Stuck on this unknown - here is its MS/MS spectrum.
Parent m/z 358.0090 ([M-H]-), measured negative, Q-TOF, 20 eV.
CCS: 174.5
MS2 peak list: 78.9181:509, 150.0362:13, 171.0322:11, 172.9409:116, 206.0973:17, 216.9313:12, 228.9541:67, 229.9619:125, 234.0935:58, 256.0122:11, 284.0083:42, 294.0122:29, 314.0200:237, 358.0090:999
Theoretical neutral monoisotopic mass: 359.0168. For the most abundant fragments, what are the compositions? 314.0200 C13H14BrFNO2-; 284.0083 C12H12BrFNO-; 234.0935 C13H13FNO2-; 229.9619 C8H6BrFNO-; 172.9409 C6H3BrF-; 78.9181 Br-. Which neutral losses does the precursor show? CO2 (carbon dioxide) to 314.0200. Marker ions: 78.9181 = bromide. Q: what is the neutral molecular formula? C14H15BrFNO4. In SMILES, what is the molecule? O=C(O)CN(C(=O)c1cc(F)cc(Br)c1)C1CCOCC1.
